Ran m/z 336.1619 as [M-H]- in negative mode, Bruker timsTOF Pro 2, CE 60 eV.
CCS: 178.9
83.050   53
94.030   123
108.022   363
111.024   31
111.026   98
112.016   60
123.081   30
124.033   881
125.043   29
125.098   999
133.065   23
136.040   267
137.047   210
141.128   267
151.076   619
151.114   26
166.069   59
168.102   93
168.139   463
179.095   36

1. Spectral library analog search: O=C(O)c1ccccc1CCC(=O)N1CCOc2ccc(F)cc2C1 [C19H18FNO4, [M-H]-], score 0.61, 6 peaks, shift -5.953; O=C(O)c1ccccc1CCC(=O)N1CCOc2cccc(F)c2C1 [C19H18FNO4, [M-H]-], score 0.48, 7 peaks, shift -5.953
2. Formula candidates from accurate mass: C18H24FNO4 (+0.7 ppm), C21H23NO3 (+4.1 ppm), C16H21F2N5O (-6.6 ppm); 33 CHNOPSFCl formulas within 10 ppm
3. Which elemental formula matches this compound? C18H24FNO4
4. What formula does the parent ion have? C18H23FNO4-
5. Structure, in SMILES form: CC(C)CC(C)(CC(=O)O)C(=O)N1CCOc2cc(F)ccc2C1
